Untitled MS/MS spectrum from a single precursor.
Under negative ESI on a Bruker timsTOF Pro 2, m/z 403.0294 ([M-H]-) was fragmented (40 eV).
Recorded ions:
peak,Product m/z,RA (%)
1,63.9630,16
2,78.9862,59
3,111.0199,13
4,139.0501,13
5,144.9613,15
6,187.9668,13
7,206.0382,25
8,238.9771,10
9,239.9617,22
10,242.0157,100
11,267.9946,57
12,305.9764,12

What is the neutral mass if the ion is [M-H]-? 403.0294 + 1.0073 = 404.0367 Da.
Even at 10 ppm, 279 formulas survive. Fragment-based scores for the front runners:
C10H15F2N4O7PS -0.1 ppm, 100%
C14H10FN8O2PS -0.6 ppm, 100%
C16H18Cl2N2O4S +0.6 ppm, 100%
C15H18ClN2O5PS +1.0 ppm, 100%
Candidate C16H18Cl2N2O4S preferred (+0.6 ppm, RDBE 8); candidates such as C10H15F2N4O7PS achieve the same coverage only with more heteroatom kinds.
Key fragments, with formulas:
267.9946 C12H8Cl2NO2-, loss of C4H9NO2S
242.0157 C11H10Cl2NO-, loss of C5H7NO3S
239.9617 C10H4Cl2NO2-, loss of C6H13NO2S
206.0382 C11H9ClNO-, loss of C5H8ClNO3S
78.9862 CH3O2S-, loss of C15H14Cl2N2O2
These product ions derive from O=C(NC1CCS(=O)(=O)C1)C1CCCN1C(=O)c1ccc(Cl)c(Cl)c1, molecular formula C16H18Cl2N2O4S.
